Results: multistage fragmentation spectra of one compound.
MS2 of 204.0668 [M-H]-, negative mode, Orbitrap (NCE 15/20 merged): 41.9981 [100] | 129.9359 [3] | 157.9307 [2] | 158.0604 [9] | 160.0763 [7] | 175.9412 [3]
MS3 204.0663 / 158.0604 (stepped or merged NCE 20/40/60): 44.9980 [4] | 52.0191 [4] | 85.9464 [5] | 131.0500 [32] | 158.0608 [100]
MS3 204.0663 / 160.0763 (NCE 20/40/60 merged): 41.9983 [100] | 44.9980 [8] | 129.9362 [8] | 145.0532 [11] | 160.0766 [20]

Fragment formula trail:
C11H10NO3-, minus CH2O2 gives C10H8NO-
C11H10NO3-, minus CO2 gives C10H10NO-
- Which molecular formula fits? C11H11NO3
- What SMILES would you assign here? O=C1CC(C(=O)O)(c2ccccc2)CN1
